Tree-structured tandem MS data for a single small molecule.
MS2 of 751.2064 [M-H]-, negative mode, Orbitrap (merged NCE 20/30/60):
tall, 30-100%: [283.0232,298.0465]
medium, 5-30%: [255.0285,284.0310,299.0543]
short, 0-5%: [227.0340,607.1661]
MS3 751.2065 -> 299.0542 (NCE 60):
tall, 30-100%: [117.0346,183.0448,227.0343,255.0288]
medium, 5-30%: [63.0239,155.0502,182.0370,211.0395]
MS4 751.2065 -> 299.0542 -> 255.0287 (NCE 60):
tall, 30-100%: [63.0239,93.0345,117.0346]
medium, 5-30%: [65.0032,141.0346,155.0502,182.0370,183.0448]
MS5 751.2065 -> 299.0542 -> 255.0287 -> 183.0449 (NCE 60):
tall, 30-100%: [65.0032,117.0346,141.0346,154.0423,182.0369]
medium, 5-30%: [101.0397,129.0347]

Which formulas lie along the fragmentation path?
C34H39O19- -(C18H28O13)-> C16H11O6- -(C2H4O)-> C14H7O5-
formula	C34H40O19
class	Flavonoid glycosides
smiles	CC(O)(CC(=O)O)CC(=O)OCC1OC(Oc2c(-c3ccc(O)cc3)oc3cc(OC)cc(O)c3c2=O)C(O)C(O)C1OC1OC(C)C(O)C(O)C1O
